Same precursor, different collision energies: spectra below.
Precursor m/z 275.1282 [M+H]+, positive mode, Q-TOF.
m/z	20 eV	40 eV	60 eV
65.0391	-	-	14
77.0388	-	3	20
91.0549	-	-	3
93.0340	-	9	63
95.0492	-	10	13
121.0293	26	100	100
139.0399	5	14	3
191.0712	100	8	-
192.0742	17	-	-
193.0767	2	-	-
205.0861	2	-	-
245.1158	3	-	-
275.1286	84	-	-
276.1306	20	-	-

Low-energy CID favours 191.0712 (C11H11O3+), whereas high-energy CID favours 121.0293 (C7H5O2+).
{"fragments": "191.0712 C11H11O3+, 139.0399 C7H7O3+, 121.0293 C7H5O2+, 95.0492 C6H7O+, 93.0340 C6H5O+, 77.0388 C6H5+, 65.0391 C5H5+", "formula": "C16H18O4", "smiles": "C#CCCOC(=O)c1ccc(OC2CCOCC2)cc1"}
